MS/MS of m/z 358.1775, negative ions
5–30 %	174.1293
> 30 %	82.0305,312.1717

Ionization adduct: [M+HCOO]-
Monoisotopic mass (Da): 313.1790
Q: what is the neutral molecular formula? C18H23N3O2
Key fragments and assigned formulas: 312.1717 C18H22N3O2-; 174.1293 C12H16N-; 82.0305 C4H4NO-
What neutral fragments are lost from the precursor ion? CH2O2 (formic acid from the adduct) to 312.1717
Compute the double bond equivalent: 9
functional_groups: amide; pyridine
Best-matching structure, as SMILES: Cc1cc(CNC(=O)C(c2cccnc2)C2CCCCC2)no1
Instrument: Bruker timsTOF Pro 2
Which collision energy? stepped 20/40/60 eV
Collision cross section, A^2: 189.6
